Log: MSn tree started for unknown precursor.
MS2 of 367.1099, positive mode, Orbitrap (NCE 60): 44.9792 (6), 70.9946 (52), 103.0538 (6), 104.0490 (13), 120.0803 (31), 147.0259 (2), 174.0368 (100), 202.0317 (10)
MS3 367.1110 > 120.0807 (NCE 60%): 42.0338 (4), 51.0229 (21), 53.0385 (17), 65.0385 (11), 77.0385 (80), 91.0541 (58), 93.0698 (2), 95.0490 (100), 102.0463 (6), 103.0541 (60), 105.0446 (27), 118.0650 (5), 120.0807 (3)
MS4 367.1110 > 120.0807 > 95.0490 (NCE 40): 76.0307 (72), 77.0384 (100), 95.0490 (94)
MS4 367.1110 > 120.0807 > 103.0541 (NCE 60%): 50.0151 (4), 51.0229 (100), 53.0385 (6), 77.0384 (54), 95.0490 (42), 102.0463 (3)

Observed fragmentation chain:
C20H19N2O3S+ -(C12H9NO3S)-> C8H10N+ -(H3N)-> C8H7+
ADDUCT	[M+H]+
FORMULA	C20H18N2O3S
SMILES	O=C(Cc1csc(-c2ccccc2)n1)NC(Cc1ccccc1)C(=O)O
